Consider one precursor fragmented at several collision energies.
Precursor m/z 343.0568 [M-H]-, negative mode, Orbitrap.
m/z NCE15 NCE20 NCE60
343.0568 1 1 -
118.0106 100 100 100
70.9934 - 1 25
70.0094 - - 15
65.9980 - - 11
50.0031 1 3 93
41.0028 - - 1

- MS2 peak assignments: 118.0106 C4H2F2NO-; 70.0094 C3HFN-; 65.9980 C3NO-; 50.0031 C3N-
- Which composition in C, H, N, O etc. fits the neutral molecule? C14H14F2N2O4S
- Predicted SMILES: O=S(=O)(NCc1cc(C(F)F)on1)c1ccc2c(c1)CCCO2
